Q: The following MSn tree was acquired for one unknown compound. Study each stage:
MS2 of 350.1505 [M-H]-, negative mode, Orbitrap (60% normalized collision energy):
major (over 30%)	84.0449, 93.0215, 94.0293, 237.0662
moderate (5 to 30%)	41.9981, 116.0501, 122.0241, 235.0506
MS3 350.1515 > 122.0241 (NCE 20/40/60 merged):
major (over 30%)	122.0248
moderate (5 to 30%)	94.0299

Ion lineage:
C20H20N3O3- -(C14H16N2O)-> C6H4NO2-
1. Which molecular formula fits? C20H21N3O3
2. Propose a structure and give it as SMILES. c1c[nH]c(=O)cc1C(=O)N1CC(CCN2CCCC2=O)c2ccccc21
